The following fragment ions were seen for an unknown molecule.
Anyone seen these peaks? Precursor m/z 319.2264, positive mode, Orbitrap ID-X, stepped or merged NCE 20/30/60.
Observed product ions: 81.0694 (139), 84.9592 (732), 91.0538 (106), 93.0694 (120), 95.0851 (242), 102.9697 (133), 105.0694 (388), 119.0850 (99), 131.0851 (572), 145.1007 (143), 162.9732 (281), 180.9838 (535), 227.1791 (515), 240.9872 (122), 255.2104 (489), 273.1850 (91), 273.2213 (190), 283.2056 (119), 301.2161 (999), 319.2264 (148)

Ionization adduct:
[M+H]+
Write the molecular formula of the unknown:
C20H30O3
Best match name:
Tripterifordin
Inferred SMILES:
CC1(O)CC23CCC4C5(C)CCCC4(COC5=O)C2CCC1C3
Where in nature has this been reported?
Tripterygium wilfordii
